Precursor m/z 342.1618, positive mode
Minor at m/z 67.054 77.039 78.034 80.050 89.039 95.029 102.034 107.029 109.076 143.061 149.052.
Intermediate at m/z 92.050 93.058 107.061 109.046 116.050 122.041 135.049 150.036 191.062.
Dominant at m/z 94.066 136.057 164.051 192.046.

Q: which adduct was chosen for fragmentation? [M+H]+
Neutral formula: C19H20FN3O2
Major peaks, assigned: 192.046 C10H7FNO2+; 164.051 C9H7FNO+; 136.057 C8H7FN+
Can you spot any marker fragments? 109.046 = fluorobenzyl
Propose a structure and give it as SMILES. CC(C)N(Cc1cccnc1)C(=O)c1cc2c(cc1F)NC(=O)CC2
Instrument: Bruker timsTOF Pro 2
Which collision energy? 60 eV
CCS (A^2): 189.2
